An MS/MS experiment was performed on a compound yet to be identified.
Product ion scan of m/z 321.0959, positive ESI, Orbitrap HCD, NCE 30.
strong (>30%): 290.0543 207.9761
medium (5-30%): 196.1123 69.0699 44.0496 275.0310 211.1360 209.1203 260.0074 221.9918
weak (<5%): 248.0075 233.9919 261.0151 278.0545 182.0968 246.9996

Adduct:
[M+H]+
Elemental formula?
C16H21BrN2
Name:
desformylflustrabromine
What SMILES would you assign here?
C=CC(C)(C)c1[nH]c2cc(Br)ccc2c1CCNC
Organism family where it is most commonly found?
Flustridae
